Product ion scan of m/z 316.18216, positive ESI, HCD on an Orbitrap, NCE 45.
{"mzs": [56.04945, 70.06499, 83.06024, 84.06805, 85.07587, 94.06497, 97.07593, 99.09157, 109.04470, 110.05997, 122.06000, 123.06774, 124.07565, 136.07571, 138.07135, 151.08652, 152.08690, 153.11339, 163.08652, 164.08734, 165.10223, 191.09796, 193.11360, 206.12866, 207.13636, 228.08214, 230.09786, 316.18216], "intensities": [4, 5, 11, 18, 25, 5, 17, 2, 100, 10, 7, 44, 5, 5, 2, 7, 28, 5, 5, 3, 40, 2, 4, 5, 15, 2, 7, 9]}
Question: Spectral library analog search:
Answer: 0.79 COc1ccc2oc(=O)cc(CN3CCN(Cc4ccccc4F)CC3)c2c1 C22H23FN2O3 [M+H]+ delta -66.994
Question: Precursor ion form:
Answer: [M+H]+
Question: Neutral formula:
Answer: C18H22FN3O
Question: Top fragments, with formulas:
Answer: 207.13636 C11H17N3O+; 165.10223 C9H13N2O+; 152.08690 C9H11FN+; 123.06774 C7H9NO+; 109.04470 C7H6F+; 97.07593 C5H9N2+; 85.07587 C4H9N2+; 84.06805 C4H8N2+
Question: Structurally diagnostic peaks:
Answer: 109.04470 = fluorobenzyl
Question: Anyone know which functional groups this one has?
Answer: tertiary amine; benzene ring; pyridine; piperazine; aryl fluoride
Question: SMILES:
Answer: Cn1ccc(CN2CCN(Cc3cccc(F)c3)CC2)cc1=O
